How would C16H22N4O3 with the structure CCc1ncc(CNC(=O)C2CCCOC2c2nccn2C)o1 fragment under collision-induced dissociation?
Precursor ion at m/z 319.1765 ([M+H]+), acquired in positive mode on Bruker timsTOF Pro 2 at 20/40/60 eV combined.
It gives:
95.0610 6 C5H7N2+
107.0610 10 C6H7N2+
109.0405 6 C5H5N2O+
110.0614 15 C6H8NO+
120.0689 6 C7H8N2+
121.0768 15 C7H9N2+
122.0841 10 C7H10N2+
133.0764 5 C8H9N2+
147.0924 8 C9H11N2+
149.1082 12 C9H13N2+
165.0667 5 C8H9N2O2+
167.1187 70 C9H15N2O+
175.0875 5 C10H11N2O+
193.0981 100 C10H13N2O2+
319.1772 94 C16H23N4O3+
